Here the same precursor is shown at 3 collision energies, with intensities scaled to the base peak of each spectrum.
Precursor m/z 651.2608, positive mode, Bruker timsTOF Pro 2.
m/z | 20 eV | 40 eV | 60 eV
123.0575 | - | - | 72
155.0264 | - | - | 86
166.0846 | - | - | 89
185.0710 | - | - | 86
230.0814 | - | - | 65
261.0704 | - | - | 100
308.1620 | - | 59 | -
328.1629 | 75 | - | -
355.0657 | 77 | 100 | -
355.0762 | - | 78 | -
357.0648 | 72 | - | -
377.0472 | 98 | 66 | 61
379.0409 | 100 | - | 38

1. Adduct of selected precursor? [2M+H]+
2. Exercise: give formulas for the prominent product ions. 261.0704 C10H14FN2O3S+
3. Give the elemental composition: C12H21F2N3O3S
4. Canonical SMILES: CCNS(=O)(=O)C1CCN(C(=O)NCC2(C(F)F)CC2)C1
